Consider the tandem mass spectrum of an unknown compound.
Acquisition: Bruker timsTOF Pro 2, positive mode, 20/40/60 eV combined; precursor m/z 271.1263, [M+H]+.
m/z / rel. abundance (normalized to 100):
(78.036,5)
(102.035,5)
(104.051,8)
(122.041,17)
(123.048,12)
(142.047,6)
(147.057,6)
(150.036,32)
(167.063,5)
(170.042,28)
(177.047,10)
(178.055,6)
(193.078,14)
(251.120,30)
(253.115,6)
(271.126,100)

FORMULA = C13H16F2N2O2
SMILES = CC1(O)CC(NC(=O)c2ccc(C(C)(F)F)nc2)C1
